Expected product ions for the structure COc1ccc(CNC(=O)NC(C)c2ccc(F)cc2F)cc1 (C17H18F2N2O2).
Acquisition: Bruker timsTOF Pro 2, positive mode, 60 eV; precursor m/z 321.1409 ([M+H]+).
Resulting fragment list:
strong (>30%): 121.0652 [C8H9O+]
medium (5-30%): 77.0389 [C6H5+] 78.0466 [C6H6+] 91.0545 [C7H7+] 101.0388 [C8H5+] 106.0418 [C7H6O+]
weak (<5%): 141.0513 [C8H7F2+]
CCS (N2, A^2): 172.0
